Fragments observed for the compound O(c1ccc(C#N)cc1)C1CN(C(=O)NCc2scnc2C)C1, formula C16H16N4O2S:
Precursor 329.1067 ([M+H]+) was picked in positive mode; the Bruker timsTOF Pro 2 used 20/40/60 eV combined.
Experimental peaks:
abundant (>30%) at m/z 155.0281 329.1072.
less abundant (5-30%) at m/z 112.0219 113.0297.
low abundance (<5%) at m/z 86.0063 132.0450.
Ion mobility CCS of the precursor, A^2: 168.9
